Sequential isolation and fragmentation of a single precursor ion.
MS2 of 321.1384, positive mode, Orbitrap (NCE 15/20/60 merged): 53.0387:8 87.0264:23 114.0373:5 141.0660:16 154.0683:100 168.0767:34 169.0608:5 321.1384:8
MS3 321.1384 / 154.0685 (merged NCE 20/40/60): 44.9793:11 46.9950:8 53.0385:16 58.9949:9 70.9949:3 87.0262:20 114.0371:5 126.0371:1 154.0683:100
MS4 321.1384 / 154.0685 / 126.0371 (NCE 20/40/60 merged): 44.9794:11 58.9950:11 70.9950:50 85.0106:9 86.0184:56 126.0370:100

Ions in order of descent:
C15H21N4O2S+, minus C7H9N3O2 gives C8H12NS+, minus C2H4 gives C6H8NS+
Q: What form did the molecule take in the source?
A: [M+H]+
Q: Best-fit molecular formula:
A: C15H20N4O2S
Q: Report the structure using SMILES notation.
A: Cc1nc(C(=O)NC(C)(C)c2nc(C)c(C)s2)c(=O)[nH]c1C
